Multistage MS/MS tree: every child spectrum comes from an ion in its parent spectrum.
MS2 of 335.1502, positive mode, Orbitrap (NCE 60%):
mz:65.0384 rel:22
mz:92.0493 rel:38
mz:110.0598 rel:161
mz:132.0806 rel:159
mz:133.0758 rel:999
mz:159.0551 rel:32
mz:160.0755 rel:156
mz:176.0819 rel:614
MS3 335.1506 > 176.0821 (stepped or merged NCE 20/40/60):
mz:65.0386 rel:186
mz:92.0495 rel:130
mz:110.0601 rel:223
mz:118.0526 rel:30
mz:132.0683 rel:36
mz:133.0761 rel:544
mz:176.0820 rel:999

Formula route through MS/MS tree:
C19H19N4O2+ -(C10H9NO)-> C9H10N3O+
ADDUCT: [M+H]+
FORMULA: C19H18N4O2
SMILES: C1C(=O)Nc2ccc(C(C)NC(=O)c3cnc4ccc(C)cn34)cc21
NAME: 6-methyl-N-[1-(2-oxo-2,3-dihydro-1H-indol-5-yl)ethyl]imidazo[1,2-a]pyridine-3-carboxamide
